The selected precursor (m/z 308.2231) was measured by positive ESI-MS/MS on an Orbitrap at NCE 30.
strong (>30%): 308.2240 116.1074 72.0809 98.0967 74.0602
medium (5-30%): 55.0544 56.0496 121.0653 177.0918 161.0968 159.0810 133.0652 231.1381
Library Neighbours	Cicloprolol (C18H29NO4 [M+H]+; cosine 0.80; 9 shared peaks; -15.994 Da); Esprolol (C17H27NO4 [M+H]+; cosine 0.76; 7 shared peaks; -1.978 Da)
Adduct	[M+H]+
Formula	C18H29NO3
Fragments	177.0918 C11H13O2+, 121.0653 C8H9O+, 116.1074 C6H14NO+, 98.0967 C6H12N+, 74.0602 C3H8NO+, 72.0809 C4H10N+, 56.0496 C3H6N+, 55.0544 C4H7+
Class	Tyrosols and derivatives
Smiles	CC(C)NCC(O)COc1ccc(CCOCC2CC2)cc1
Name	Levobetaxolol
